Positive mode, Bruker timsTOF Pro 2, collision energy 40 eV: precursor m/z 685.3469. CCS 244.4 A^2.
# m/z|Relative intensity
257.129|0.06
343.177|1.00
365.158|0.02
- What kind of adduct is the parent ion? [2M+H]+
- Top-ranked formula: C18H22N4O3
- What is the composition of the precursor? C36H45N8O6+
- Peak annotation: 343.177 C18H23N4O3+, 257.129 C15H17N2O2+
- Molecular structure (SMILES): N#CCc1ccc(OCC(=O)N2CCC(N3CCNC3=O)CC2)cc1
